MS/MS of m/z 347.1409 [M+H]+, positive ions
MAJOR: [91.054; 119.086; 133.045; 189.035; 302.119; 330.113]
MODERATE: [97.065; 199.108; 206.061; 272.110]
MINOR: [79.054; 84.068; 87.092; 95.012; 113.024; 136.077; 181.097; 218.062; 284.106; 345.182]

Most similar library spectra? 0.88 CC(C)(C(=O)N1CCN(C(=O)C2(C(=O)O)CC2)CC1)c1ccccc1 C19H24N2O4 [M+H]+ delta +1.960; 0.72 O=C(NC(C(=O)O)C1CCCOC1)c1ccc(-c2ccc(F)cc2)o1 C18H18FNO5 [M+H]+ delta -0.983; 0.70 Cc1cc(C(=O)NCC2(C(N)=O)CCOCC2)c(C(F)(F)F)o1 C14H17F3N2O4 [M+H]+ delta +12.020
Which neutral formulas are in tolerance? C18H19FN2O4 (+2.1 ppm), C13H19F5N2O3 (+5.9 ppm), C11H16F2N8O3 (+6.6 ppm), C13H28ClO6P (+7.0 ppm), C8H21Cl2FN10 (+7.1 ppm); 80 CHNOPSFCl formulas within 10 ppm
What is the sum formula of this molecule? C18H19FN2O4
Functional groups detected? amide; benzene ring; furan; aryl fluoride
Q: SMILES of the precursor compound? C1COCCC1(CNC(=O)c1ccc(-c2ccccc2F)o1)C(N)=O
What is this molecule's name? 4-({[5-(2-fluorophenyl)furan-2-yl]formamido}methyl)oxane-4-carboxamide
Which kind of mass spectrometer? Bruker timsTOF Pro 2
Which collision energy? stepped 20/40/60 eV
Collision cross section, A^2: 181.3
